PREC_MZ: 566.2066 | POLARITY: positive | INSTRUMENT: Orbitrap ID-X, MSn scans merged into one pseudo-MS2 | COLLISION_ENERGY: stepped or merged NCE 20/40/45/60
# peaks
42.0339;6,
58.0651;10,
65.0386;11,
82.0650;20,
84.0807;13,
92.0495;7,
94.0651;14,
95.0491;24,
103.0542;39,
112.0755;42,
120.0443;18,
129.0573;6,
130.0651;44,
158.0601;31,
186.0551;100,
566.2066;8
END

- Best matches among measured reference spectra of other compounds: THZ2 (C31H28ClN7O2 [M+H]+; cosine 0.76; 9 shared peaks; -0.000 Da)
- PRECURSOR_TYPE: [M+H]+
- Formulas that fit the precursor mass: C31H28ClN7O2 (0.0 ppm), C22H36ClF4N3O5S (-1.3 ppm), C19H30F6N7O4P (-1.4 ppm), C20H35F3N3O10P (-3.3 ppm), C27H36Cl2F3NO4 (+3.5 ppm); 262 CHNOPSFCl formulas within 5 ppm
- Formula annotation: C31H28ClN7O2
- Telltale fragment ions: 58.0651 = dimethyliminium
- Inferred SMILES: n1cc(Cl)c(-c2c[nH]c3ccccc23)nc1Nc1cccc(NC(=O)c2ccc(NC(=O)C=CCN(C)C)cc2)c1
- Structure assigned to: THZ1
